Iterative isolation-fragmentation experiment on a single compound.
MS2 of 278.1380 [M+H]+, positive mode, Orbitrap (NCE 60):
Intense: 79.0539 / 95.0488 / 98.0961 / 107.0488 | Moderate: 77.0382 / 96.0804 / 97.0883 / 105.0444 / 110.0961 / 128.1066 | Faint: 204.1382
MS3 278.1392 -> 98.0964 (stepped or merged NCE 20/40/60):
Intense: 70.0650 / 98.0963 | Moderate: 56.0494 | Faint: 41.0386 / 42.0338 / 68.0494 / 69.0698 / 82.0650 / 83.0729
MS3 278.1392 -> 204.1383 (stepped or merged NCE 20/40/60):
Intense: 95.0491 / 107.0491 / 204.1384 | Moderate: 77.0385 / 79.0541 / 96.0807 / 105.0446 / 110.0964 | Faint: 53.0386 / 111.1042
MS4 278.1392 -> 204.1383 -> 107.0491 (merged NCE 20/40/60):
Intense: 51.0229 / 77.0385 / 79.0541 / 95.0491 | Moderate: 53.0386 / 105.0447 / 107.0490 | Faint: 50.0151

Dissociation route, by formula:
C15H20NO4+ -(C9H8O4)-> C6H12N+
C15H20NO4+ -(C2H2O3)-> C13H18NO+ -(C6H11N)-> C7H7O+
Formula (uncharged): C15H19NO4. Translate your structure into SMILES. CC1CCCN(C(=O)COc2ccccc2)C1C(=O)O. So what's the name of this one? 3-methyl-1-(2-phenoxyacetyl)piperidine-2-carboxylic acid.
